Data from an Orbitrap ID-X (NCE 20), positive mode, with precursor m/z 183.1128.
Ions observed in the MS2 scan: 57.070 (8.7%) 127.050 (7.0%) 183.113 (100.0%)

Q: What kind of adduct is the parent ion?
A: [M+H]+
Q: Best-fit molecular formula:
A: C9H14N2O2
Q: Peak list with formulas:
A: 127.050 C5H7N2O2+, 57.070 C4H9+
Q: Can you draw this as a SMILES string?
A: c1(C(C)(C)C)cc(C(=O)O)n(C)n1
